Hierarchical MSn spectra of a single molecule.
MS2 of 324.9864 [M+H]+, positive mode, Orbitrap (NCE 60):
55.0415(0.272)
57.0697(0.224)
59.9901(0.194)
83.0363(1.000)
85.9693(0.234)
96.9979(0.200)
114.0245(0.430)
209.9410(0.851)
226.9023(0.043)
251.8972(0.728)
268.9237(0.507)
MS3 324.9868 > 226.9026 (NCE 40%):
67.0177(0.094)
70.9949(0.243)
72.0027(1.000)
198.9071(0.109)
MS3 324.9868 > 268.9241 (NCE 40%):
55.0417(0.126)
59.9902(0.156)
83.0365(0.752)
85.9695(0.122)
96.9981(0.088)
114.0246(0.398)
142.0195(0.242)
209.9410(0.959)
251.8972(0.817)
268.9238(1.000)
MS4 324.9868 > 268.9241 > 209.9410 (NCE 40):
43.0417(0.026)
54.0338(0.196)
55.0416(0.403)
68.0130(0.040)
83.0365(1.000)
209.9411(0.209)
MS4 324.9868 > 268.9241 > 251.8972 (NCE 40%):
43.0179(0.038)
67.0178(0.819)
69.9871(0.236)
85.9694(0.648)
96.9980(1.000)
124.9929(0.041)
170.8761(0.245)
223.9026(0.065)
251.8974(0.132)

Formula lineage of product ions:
C9H14IN2OS+ -(C4H8)-> C5H6IN2OS+ -(CHNS)-> C4H5INO+
C9H14IN2OS+ -(C4H8)-> C5H6IN2OS+ -(H3N)-> C5H3INOS+
Q: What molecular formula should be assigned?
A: C9H13IN2OS
Q: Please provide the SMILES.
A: CCCCSc1nc(=O)c(I)c(C)[nH]1
